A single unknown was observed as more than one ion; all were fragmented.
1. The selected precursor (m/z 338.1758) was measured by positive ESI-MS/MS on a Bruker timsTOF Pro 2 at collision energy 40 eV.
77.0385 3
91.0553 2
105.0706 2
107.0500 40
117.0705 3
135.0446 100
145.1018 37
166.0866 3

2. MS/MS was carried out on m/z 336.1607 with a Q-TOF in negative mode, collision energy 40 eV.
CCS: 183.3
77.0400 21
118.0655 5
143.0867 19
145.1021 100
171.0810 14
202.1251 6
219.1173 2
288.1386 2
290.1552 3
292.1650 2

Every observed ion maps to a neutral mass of 337.1685 from 338.1758 as [M+H]+; 337.1680 from 336.1607 as [M-H]-.
formula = C21H23NO3
fragments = from the [M+H]+ precursor, 166.0866 C9H12NO2+; 145.1018 C11H13+; 135.0446 C8H7O2+; 107.0500 C7H7O+; 77.0385 C6H5+
smiles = CN(Cc1ccc(C(=O)O)cc1)C(=O)Cc1ccc2c(c1)CCCC2
